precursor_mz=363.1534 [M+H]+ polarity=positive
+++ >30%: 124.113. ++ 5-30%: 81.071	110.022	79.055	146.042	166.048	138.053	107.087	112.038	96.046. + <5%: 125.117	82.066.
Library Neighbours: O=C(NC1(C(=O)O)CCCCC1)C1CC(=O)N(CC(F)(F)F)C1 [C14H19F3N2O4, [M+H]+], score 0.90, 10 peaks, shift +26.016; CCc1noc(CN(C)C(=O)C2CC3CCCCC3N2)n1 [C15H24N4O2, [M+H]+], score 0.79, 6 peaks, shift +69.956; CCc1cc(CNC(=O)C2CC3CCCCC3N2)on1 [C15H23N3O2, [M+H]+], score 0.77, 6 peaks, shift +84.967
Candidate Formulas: C16H21F3N2O4 (+2.2 ppm), C15H29ClF2O3S (-9.0 ppm), C12H23F4N4O2P (-9.3 ppm); 91 CHNOPSFCl formulas within 10 ppm
Formula: C16H21F3N2O4
Fragments: 166.048 C6H7F3NO+, 138.053 C5H7F3N+, 124.113 C8H14N+, 110.022 C3H3F3N+, 81.071 C6H9+
Groups: carboxylic acid, amide, lactam, pyrrolidine, trifluoromethyl
Smiles: O=C(O)C1CC2CCCCC2N1C(=O)C1CC(=O)N(CC(F)(F)F)C1
Instrument: Bruker timsTOF Pro 2
Collision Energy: 60 eV
Ccs: 179.0
